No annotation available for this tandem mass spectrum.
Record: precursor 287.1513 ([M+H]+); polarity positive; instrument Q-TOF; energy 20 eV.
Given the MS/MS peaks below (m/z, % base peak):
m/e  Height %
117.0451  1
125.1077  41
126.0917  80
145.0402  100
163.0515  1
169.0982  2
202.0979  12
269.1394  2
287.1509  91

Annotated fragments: 145.0402 C8H5N2O+, 126.0917 C7H12NO+, 125.1077 C7H13N2+
Which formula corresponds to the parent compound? C15H18N4O2
Rings/DBs: 9
Structural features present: amide; lactam; benzene ring; pyrazole
Output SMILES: CC(CN1CCCC1=O)NC(=O)c1cccc2cn[nH]c12
